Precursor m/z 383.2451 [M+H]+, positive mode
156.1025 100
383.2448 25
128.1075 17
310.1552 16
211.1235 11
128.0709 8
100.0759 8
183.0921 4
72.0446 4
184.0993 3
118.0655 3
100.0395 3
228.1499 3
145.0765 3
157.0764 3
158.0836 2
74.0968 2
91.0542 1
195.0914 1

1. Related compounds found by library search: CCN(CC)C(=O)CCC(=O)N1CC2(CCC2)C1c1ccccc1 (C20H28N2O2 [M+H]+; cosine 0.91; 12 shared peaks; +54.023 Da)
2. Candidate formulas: C14H32ClFN8O (+1.7 ppm), C22H30N4O2 (+2.5 ppm), C14H35ClN8S (-4.1 ppm); 43 CHNOPSFCl formulas within 10 ppm
3. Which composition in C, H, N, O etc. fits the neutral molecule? C22H30N4O2
4. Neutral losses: C4H11N (diethylamine) to 310.1552
5. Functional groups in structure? amide, benzene ring, piperidine, imidazole
6. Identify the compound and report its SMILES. c1[nH]c(C2CCCCN2C(=O)CCC(=O)N(CC)CC)nc1-c1ccccc1
7. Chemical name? N,N-diethyl-4-oxo-4-[2-(4-phenyl-1H-imidazol-2-yl)piperidin-1-yl]butanamide
8. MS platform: Bruker timsTOF Pro 2
9. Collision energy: stepped 20/40/60 eV
10. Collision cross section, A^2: 194.3
